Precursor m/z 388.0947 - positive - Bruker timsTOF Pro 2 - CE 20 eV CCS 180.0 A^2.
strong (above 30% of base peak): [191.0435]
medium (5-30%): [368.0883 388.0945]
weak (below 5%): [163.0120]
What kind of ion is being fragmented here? [M+H]+. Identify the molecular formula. C16H16F3N3O3S. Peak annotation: 368.0883 C16H16F2N3O3S+, 191.0435 C7H6F3N2O+. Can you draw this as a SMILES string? CCn1ncc(C(=O)N2CCS(=O)(=O)c3ccccc3C2)c1C(F)(F)F.
